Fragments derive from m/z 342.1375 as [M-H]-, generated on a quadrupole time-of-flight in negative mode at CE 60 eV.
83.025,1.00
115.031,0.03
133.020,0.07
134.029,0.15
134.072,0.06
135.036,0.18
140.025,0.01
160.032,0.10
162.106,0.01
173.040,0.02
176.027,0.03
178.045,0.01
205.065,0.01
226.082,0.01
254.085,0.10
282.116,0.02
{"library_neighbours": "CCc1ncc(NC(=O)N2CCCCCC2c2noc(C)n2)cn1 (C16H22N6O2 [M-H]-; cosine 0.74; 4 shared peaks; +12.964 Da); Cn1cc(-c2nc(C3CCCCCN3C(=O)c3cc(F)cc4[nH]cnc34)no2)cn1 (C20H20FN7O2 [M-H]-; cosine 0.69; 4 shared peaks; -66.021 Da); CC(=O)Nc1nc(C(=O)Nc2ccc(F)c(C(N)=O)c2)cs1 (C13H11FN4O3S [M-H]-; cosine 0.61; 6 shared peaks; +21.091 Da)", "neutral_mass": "343.1445", "formula": "C17H18FN5O2", "fragments": "254.085 C13H9FN5-, 176.027 C8H3FN3O-, 160.032 C8H3FN3-, 135.036 C7H4FN2-, 134.072 C7H8N3-, 134.029 C7H3FN2-, 133.020 C7H2FN2-, 83.025 C3H3N2O-", "smiles": "Cc1nc(C2(NC(=O)c3cc(F)cc4[nH]cnc34)CCCCC2)no1"}
